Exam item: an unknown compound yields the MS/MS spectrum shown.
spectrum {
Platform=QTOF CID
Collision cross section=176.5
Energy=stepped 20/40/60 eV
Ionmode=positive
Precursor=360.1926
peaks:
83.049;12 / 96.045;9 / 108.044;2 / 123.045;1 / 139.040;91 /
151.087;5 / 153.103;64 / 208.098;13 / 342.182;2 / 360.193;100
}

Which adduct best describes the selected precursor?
[M+H]+
State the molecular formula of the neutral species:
C19H25N3O4
Resolved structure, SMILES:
Cc1cc(CO)oc1C(=O)N1CCC(Oc2ccnc(CN(C)C)c2)C1
Record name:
{5-[3-({2-[(dimethylamino)methyl]pyridin-4-yl}oxy)pyrrolidine-1-carbonyl]-4-methylfuran-2-yl}methanol
